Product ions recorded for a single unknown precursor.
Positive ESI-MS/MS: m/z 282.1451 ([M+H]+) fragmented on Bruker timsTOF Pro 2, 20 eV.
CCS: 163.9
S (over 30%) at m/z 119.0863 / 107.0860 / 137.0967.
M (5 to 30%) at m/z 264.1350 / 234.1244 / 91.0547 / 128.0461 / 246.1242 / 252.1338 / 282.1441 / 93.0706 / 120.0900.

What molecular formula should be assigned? C13H19N3O4
Which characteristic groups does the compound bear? amide
SMILES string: Cc1nc(C(=O)NCC2CCC3(CCOCC3)O2)no1
